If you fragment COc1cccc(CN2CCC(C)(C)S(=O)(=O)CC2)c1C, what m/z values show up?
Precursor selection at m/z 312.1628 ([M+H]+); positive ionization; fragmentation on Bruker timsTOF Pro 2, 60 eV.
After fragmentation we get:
- STRONG [> 30 %]: 77.039 / 79.055 / 103.055 / 105.071
- MEDIUM [5–30 %]: 135.081
- WEAK [≤ 5 %]: 91.055
